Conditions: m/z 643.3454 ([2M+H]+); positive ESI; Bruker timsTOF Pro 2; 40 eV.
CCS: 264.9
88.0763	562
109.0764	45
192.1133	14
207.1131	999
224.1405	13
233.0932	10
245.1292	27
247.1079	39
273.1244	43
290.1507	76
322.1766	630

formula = C16H23N3O4
fragments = 322.1766 C16H24N3O4+, 207.1131 C11H15N2O2+, 88.0763 C4H10NO+
groups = amide; methoxy; primary amine; benzene ring
smiles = COC(C)C(N)C(=O)Nc1ccc(NC(=O)C2CCCO2)cc1
